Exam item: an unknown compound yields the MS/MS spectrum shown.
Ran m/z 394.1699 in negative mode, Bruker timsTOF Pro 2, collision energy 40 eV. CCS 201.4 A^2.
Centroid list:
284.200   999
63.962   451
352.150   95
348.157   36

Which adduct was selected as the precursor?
[M+HCOO]-
From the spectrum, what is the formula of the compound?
C19H27NO3S
Predicted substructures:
amide; sulfone; benzene ring
Connectivity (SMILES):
O=C(CC1CCS(=O)(=O)C1)NCC1CCC(c2ccccc2)CC1
Annotated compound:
2-(1,1-dioxo-1lambda6-thiolan-3-yl)-N-[(4-phenylcyclohexyl)methyl]acetamide
